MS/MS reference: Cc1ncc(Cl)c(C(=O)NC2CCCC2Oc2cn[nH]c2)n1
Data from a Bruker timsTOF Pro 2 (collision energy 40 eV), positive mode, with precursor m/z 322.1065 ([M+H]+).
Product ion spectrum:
67.055 ... 0.03 | 85.040 ... 0.03 | 99.995 ... 0.11 | 102.011 ... 0.02 |
110.061 ... 0.05 | 127.006 ... 1.00 | 129.022 ... 0.04 | 142.030 ... 0.04 |
154.017 ... 0.03 | 155.001 ... 0.07 | 156.045 ... 0.04 | 169.053 ... 0.05 |
172.028 ... 0.04 | 174.103 ... 0.09 | 193.053 ... 0.13 | 208.064 ... 0.03 |
210.080 ... 0.41 | 220.064 ... 0.18
